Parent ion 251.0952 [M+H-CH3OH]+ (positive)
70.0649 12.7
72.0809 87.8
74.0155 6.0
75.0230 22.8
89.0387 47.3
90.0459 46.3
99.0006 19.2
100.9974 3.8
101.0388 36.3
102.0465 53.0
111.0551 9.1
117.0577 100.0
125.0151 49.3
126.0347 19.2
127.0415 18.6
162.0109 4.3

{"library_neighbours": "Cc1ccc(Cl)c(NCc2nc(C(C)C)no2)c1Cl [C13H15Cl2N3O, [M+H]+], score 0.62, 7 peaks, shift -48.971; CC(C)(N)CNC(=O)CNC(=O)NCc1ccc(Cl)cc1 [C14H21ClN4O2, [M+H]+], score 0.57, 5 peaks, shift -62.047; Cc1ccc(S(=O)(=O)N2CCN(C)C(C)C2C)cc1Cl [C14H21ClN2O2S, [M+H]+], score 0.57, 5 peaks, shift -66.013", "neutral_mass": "282.1135", "formula": "C14H19ClN2O2", "fragments": "125.0151 C7H6Cl+; 117.0577 C8H7N+; 102.0465 C8H6+; 101.0388 C8H5+; 90.0459 C7H6+; 89.0387 C7H5+; 75.0230 C6H3+; 72.0809 C4H10N+", "diagnostic_ions": "125.0151 = chlorobenzyl", "rdbe": "6", "name": "1-[2-(4-chlorophenyl)-2-methoxyethyl]-3-cyclopropyl-3-methylurea", "smiles": "COC(CNC(=O)N(C)C1CC1)c1ccc(Cl)cc1", "instrument": "Bruker timsTOF Pro 2", "collision_energy": "60 eV", "ccs": "157.4"}
